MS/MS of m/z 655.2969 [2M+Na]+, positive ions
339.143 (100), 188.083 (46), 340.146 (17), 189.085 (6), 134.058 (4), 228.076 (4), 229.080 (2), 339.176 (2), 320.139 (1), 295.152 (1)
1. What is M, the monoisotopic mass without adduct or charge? 316.1535
2. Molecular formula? C16H20N4O3
3. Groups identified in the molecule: carboxylic acid, amide, pyrrolidine, pyrazole, pyrimidine
4. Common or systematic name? 3-methyl-1-{2,5,7-trimethylpyrazolo[1,5-a]pyrimidine-3-carbonyl}pyrrolidine-3-carboxylic acid
5. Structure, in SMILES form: n1c(C)c(C(=O)N2CCC(C)(C(=O)O)C2)c2nc(C)cc(C)n12
6. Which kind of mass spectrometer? Bruker timsTOF Pro 2
7. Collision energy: 60 eV
8. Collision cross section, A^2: 248.0
